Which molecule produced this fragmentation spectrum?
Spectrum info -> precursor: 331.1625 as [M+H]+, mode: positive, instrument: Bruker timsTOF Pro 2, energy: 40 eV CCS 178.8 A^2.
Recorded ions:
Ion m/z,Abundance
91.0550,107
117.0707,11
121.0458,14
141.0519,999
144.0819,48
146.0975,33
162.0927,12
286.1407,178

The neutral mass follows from [M+H]+ as 331.1625 - 1.0073 = 330.1552 Da.
Formula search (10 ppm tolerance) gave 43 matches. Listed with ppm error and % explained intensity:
C14H18N8O2 -0.1 ppm, 100%
C16H21F3N2O2 -0.9 ppm, 100%
C19H20F2N2O +2.6 ppm, 100%
C11H19FN8O3 -3.6 ppm, 100%
Tie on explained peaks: C19H20F2N2O vs C14H18N8O2. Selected C19H20F2N2O at +2.6 ppm, RDBE 10.
MS2 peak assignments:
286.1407 C18H18F2N+, loss of formamide (or NH3 + CO) (CH3NO)
141.0519 C8H7F2+, loss of C11H14N2O
Explained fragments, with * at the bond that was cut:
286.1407 *C1(c2ccccc2)CCN(Cc2ccc(C(F)F)cc2)C1
141.0519 *Cc1ccc(C(F)F)cc1
What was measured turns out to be NC(=O)C1(c2ccccc2)CCN(Cc2ccc(C(F)F)cc2)C1, i.e. C19H20F2N2O.
